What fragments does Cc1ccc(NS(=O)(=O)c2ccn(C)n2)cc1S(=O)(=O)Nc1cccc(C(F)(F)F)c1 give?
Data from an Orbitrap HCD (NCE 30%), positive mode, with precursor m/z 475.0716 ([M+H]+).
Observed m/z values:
# strong (above 30% of base peak)
105.057 129.011 [C4H5N2OS+] 163.017 186.103
# medium (5-30%)
106.065 [C7H8N+] 123.068 124.075 145.076 147.022 [C4H7N2O2S+] 159.092 169.076 171.079
